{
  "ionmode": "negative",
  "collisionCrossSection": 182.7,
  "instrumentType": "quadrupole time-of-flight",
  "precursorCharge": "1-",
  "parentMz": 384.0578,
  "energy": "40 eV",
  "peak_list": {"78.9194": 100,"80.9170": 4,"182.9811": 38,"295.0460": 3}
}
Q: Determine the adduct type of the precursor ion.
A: [M+HCOO]-
Q: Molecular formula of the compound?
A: C14H18BrN3O2
Q: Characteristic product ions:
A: 78.9194 = bromide
Q: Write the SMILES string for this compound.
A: CC(C(=O)NC1CCN(C(N)=O)C1)c1ccc(Br)cc1
